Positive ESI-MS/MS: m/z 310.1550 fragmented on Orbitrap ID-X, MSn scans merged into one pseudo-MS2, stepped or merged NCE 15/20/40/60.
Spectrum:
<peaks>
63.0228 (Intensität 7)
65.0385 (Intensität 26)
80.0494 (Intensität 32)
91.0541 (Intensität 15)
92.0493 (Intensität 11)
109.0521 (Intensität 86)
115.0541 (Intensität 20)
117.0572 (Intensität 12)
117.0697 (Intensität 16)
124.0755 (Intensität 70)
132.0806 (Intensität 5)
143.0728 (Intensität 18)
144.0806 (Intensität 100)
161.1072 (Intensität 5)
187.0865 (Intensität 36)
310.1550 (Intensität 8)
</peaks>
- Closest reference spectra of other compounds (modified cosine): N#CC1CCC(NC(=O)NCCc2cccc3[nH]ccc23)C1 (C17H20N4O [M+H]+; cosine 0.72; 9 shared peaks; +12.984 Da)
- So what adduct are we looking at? [M+H]+
- Formula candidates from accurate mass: C18H19N3O2 (0.0 ppm), C9H21FN7O2P (-0.4 ppm), C11H19N9S (-2.2 ppm), C13H20ClN7 (+2.8 ppm); 14 CHNOPSFCl formulas within 5 ppm
- Which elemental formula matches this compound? C18H19N3O2
- Write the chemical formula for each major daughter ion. 187.0865 C11H11N2O+, 144.0806 C10H10N+, 143.0728 C10H9N+, 124.0755 C7H10NO+, 115.0541 C9H7+, 109.0521 C6H7NO+, 80.0494 C5H6N+, 65.0385 C5H5+
- Identify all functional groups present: methoxy, urea, benzene ring, indole
- Best-matching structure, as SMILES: COc1ccccc1NC(=O)NCCc1c[nH]c2ccccc12
